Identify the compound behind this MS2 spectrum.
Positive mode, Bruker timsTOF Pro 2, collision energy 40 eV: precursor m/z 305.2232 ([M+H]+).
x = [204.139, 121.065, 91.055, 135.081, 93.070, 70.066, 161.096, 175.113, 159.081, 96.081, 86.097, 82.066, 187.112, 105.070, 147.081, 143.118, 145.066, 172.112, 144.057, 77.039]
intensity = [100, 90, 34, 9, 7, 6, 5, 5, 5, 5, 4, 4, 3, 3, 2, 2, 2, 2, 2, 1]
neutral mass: 304.2151
fragments: 204.139 C13H18NO+; 121.065 C8H9O+; 91.055 C7H7+
diagnostic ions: 91.055 = benzyl/tropylium; 70.066 = pyrrolinium (proline/pyrrolidine immonium)
formula: C18H28N2O2
smiles: CCC(C)NC(=O)CN1CCCC1Cc1ccccc1OC
